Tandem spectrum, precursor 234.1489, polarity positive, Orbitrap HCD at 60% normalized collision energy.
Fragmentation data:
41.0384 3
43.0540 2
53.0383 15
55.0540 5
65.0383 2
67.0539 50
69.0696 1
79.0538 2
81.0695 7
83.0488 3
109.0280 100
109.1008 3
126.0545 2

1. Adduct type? [M+H-H2O]+
2. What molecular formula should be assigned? C14H21NO3
3. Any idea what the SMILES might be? Cc1ccc(C(=O)NCC2(O)CCCCCC2)o1
